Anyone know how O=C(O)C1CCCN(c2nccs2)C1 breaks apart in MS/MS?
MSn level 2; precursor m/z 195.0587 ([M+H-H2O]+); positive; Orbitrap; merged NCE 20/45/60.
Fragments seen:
dominant [> 30 %]:
195.059
intermediate [5–30 %]:
67.054	94.065	102.000	125.017	139.032	177.048
